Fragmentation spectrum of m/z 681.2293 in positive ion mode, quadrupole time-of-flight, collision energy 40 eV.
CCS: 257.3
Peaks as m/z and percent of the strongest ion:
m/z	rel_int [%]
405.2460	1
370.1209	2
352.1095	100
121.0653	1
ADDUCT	[2M+Na]+
FORMULA	C17H19N3O2S
SMILES	c1(C(=O)N2CCC3CCC(C2)S3=O)cc(-c2ccccc2)[nH]n1
